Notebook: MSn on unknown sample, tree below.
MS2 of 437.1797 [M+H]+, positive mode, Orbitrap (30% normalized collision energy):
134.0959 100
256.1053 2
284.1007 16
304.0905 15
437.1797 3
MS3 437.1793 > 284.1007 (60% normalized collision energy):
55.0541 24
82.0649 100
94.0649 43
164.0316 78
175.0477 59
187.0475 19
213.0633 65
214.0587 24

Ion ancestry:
C21H24F3N4O3+ -(C8H11NO2)-> C13H13F3N3O+
Chemical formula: C21H23F3N4O3
Which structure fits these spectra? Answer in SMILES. Cc1ccc(N2CC(C(=O)N3CCC(c4nnc(C(F)(F)F)o4)CC3)CC2=O)cc1C
